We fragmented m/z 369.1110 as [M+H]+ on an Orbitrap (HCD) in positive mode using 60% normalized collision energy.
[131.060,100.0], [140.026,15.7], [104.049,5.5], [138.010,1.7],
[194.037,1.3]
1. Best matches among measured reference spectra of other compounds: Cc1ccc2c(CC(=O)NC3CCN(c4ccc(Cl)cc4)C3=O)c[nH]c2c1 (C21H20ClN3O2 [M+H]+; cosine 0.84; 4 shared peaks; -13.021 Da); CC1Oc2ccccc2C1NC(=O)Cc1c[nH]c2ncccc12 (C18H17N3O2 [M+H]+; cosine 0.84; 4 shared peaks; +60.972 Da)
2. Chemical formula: C19H17ClN4O2
3. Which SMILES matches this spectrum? O=C(NCc1nc2ccccc2[nH]1)C1CC(=O)N(c2ccc(Cl)cc2)C1
